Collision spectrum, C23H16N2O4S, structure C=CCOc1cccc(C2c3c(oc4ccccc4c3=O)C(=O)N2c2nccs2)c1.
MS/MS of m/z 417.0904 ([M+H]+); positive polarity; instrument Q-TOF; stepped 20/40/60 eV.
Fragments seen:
**High (above 30% of base peak)** 417.091
**Mid (5-30%)** 255.023 / 283.018 / 249.056 / 126.997 / 320.041 / 250.063 / 348.057 / 317.082
**Low (below 5%)** 347.049 / 264.066 / 376.052 / 221.061 / 222.068 / 304.043 / 319.054
Ion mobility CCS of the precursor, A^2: 195.9
